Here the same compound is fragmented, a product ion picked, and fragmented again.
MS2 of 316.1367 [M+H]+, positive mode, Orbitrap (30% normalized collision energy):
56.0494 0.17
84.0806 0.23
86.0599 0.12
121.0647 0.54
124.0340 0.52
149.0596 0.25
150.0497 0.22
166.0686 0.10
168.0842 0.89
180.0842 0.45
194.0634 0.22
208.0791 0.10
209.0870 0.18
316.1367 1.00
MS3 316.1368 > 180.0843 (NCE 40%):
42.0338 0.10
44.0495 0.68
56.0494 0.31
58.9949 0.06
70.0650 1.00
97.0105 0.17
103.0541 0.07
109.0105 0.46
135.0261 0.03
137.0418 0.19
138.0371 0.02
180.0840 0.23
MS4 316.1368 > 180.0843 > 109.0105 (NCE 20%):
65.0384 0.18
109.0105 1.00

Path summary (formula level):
C18H22NO2S+ -(C8H8O2)-> C10H14NS+ -(C4H9N)-> C6H5S+
Q: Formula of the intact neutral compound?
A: C18H21NO2S
Q: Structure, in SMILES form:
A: Cc1ccccc1OCC(=O)N1CCC(c2ccsc2)CC1
